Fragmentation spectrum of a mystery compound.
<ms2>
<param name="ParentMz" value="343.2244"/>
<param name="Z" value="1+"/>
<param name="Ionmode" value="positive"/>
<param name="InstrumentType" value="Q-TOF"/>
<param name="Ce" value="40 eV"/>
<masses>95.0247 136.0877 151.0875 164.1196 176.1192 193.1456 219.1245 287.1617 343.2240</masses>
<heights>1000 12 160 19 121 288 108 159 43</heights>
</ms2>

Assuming [M+H]+, what neutral mass results? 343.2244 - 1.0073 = 342.2171 Da.
27 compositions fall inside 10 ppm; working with C18H26N6O (+0.9 ppm; RDBE 9).
Peak-by-peak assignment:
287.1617 C14H19N6O+, loss of butene (C4H8)
193.1456 C10H17N4+, loss of C8H10N2O
176.1192 C10H14N3+, loss of C8H13N3O
151.0875 C8H11N2O+, loss of C10H16N4
95.0247 C4H3N2O+, loss of C14H24N4
Possible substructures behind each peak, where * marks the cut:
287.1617 *n1cc(C(=O)N2CCCC(c3nnc4n3CCC4)C2)cn1
193.1456 *N1CCCC(c2nnc3n2CCC3)C1
176.1192 *CCCC(C*)c1nnc2n1CCC2
151.0875 *C(=O)c1cnn(C(C)(C)C)c1
Structure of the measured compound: 1-(1-tert-butyl-1H-pyrazole-4-carbonyl)-3-{5H,6H,7H-pyrrolo[2,1-c][1,2,4]triazol-3-yl}piperidine, C18H26N6O, CC(C)(C)n1cc(C(=O)N2CCCC(c3nnc4n3CCC4)C2)cn1.
